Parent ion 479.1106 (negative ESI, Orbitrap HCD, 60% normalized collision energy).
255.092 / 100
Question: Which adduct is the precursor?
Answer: [M+Cl]-
Question: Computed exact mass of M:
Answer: 444.1407
Question: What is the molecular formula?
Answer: C24H25FO5S
Question: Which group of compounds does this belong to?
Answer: Carbohydrates and carbohydrate conjugates
Question: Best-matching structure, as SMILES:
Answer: Cc1ccc(C2OC(CO)C(O)C(O)C2O)cc1Cc1ccc(-c2ccc(F)cc2)s1
Question: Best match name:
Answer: Canagliflozin
